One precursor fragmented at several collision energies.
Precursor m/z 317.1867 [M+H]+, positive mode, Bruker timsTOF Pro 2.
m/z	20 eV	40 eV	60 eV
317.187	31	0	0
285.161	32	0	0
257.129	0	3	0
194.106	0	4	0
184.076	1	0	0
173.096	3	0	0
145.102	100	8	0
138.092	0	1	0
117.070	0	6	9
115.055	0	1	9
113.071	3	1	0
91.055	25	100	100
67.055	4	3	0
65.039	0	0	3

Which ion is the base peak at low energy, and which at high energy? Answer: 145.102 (C11H13+) and 91.055 (C7H7+), respectively.
- Formula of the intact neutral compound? C18H24N2O3
- Can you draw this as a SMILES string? COC(=O)N1CCC(NC(=O)C2(Cc3ccccc3)CCC2)C1
